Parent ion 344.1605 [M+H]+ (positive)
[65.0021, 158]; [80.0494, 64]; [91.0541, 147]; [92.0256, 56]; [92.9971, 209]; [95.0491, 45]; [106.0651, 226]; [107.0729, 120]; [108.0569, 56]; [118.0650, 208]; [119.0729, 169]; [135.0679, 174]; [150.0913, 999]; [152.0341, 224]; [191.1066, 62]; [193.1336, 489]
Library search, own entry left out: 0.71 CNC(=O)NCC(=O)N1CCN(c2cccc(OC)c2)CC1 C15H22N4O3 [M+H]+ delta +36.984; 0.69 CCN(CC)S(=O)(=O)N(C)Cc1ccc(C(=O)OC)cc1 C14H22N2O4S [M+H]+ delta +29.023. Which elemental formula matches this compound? C18H21N3O4. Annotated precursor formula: C18H22N3O4+. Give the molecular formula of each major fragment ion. 193.1336 C11H17N2O+; 150.0913 C9H12NO+; 106.0651 C7H8N+. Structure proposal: c1(N2CCN(C(=O)c3c[nH]c(=O)cc3OC)CC2)cccc(OC)c1. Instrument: Orbitrap ID-X, MSn scans merged into one pseudo-MS2. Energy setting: stepped or merged NCE 20/30/40/60.
